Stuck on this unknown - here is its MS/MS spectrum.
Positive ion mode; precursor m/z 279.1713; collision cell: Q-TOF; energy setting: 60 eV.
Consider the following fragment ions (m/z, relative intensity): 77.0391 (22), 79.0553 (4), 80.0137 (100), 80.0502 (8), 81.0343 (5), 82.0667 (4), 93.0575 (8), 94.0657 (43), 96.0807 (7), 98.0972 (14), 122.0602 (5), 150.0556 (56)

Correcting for [M+H]+, the parent compound comes out at 279.1713 - 1.0073 = 278.1640 Da.
Tolerance 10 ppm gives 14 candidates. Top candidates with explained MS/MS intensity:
C8H22N8OS +1.1 ppm, 54%
C15H22N2O3 +3.5 ppm, 100%
C13H19FN6 -5.4 ppm, 42%
C9H23N6O2P +7.2 ppm, 34%
C8H19FN8O2 +9.1 ppm, 34%
Top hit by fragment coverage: C15H22N2O3 [+3.5 ppm, RDBE 6]
The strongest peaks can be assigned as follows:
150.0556 C8H8NO2+, loss of C7H15NO
122.0602 C7H8NO+, loss of C8H15NO2
98.0972 C6H12N+, loss of C9H11NO3
96.0807 C6H10N+, loss of C9H13NO3
94.0657 C6H8N+, loss of C9H15NO3
93.0575 C6H7N+, loss of C9H16NO3
81.0343 C5H5O+, loss of C10H18N2O2
80.0502 C5H6N+, loss of C10H17NO3
80.0137 C4H2NO+, loss of C11H21NO2
Fragment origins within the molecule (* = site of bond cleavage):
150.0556 *C(=O)c1onc2c1CCCC2
122.0602 *c1onc2c1CCCC2
The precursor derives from 3-(2-ethyl-2-methylmorpholine-4-carbonyl)-4,5,6,7-tetrahydro-2,1-benzoxazole (C15H22N2O3), SMILES CCC1(C)CN(C(=O)c2onc3c2CCCC3)CCO1.
